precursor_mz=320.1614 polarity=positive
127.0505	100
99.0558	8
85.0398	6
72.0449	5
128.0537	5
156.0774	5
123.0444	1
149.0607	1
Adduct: [M+H]+. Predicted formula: C16H21N3O4. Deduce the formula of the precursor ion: C16H22N3O4+. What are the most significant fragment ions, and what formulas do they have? 156.0774 C6H10N3O2+, 127.0505 C5H7N2O2+, 99.0558 C4H7N2O+, 85.0398 C3H5N2O+, 72.0449 C3H6NO+. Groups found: amide, urea, benzene ring. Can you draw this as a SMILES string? CC1(C)Cc2cccc(OCCNC(=O)C3CNC(=O)N3)c2O1. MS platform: Bruker timsTOF Pro 2. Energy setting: 40 eV. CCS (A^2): 172.0.
